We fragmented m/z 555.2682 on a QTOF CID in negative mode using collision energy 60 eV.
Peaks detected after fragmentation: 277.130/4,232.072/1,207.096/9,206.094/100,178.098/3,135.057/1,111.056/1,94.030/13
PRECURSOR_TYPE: [2M-H]-. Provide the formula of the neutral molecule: C13H18N4O3. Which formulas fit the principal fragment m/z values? 277.130 C13H17N4O3-, 206.094 C10H12N3O2-, 178.098 C9H12N3O-, 94.030 C5H4NO-. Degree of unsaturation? 7. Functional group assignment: amide; urea; pyridine; piperazine. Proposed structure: CCNC(=O)N1CCN(C(=O)c2cc[nH]c(=O)c2)CC1.
